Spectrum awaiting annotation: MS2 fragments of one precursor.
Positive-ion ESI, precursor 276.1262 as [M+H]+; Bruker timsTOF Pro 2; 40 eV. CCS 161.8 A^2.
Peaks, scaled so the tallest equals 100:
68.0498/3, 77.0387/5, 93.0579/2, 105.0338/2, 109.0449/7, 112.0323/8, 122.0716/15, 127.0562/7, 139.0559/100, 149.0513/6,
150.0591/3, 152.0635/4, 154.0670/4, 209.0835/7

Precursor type [M+H]+; M(neutral) = 276.1262 - 1.0073 = 275.1189 Da.
Taking C13H14FN5O from the 19 candidates at 10 ppm (+2.5 ppm error, RDBE 9).
Fragment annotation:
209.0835 C9H10FN4O+, loss of C4H5N
139.0559 C8H8FO+, loss of C5H7N5
127.0562 C7H8FO+, loss of C6H7N5
109.0449 C7H6F+, loss of C6H9N5O; fluorobenzyl
77.0387 C6H5+, loss of C7H10FN5O; phenyl
Fragment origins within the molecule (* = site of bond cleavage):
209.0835 *n1nnnc1Cc1ccc(OC)c(F)c1
139.0559 *Cc1ccc(OC)c(F)c1
127.0562 *c1ccc(OC)c(F)c1
109.0449 *Cc1ccc(*)c(F)c1
In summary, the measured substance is COc1ccc(Cc2nnnn2CCCC#N)cc1F, of composition C13H14FN5O.
